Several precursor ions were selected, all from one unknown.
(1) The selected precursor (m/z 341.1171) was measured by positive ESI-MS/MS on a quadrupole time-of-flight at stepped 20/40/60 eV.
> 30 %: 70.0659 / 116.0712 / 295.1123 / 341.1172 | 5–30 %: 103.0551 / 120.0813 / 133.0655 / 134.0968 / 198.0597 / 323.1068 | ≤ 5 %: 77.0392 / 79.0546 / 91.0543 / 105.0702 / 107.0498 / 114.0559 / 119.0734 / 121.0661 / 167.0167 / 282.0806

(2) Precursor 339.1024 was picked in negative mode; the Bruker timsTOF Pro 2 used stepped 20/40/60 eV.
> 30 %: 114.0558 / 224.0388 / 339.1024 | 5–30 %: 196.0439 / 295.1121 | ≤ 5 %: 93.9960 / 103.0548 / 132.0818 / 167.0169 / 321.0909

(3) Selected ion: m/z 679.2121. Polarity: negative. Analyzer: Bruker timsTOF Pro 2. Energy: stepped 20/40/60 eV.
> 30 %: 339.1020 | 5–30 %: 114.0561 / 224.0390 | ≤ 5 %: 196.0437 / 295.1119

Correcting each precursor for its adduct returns 340.1098 from 341.1171 as [M+H]+; 340.1097 from 339.1024 as [M-H]-; 340.1097 from 679.2121 as [2M-H]-.
Formula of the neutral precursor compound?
C15H20N2O5S
What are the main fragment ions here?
from the [M+H]+ precursor, 295.1123 C14H19N2O3S+; 134.0968 C9H12N+; 133.0655 C9H9O+; 116.0712 C5H10NO2+; 70.0659 C4H8N+
Which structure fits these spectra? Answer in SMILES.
CNS(=O)(=O)c1ccc(CCC(=O)N2CCCC2C(=O)O)cc1
